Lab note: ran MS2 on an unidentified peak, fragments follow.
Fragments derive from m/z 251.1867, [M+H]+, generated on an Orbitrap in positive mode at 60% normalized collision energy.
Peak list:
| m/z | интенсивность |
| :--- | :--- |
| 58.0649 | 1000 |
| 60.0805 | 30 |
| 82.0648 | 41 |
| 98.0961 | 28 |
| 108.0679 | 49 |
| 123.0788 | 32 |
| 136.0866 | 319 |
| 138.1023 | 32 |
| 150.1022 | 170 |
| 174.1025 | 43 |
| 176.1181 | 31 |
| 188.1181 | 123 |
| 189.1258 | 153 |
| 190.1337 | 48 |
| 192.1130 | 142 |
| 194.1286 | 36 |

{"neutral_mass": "250.1794", "precursor_ion": "C13H23N4O+", "fragments": "192.1130 C10H14N3O+, 190.1337 C11H16N3+, 189.1258 C11H15N3+, 188.1181 C11H14N3+, 150.1022 C8H12N3+, 136.0866 C7H10N3+, 108.0679 C6H8N2+, 58.0649 C3H8N+", "diagnostic_ions": "58.0649 = dimethyliminium", "formula": "C13H22N4O", "rdbe": "5", "groups": "alcohol; tertiary amine; pyrrolidine; pyrimidine", "smiles": "CCc1cc(N2CCC(O)(CN(C)C)C2)ncn1"}
